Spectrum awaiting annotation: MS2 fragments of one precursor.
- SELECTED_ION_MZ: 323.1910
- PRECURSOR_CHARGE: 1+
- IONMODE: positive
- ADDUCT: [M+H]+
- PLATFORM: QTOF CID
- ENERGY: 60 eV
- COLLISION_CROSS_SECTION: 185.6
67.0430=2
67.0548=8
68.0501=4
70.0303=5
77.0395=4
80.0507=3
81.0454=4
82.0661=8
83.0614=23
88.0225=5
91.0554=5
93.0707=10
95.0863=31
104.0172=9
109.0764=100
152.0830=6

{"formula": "C16H26N4OS", "smiles": "CC(NC(=O)N1CCSC2(CCCCC2)C1)c1cnn(C)c1"}
